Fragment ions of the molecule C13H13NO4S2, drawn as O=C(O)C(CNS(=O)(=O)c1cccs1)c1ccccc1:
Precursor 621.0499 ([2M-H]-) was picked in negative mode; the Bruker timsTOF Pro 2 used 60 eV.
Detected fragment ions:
MID-SIZE PEAKS: [77.9662 [NO2S-], 163.9645]
BIG PEAKS: [161.9687 [C4H4NO2S2-]]
Collision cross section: 230.8
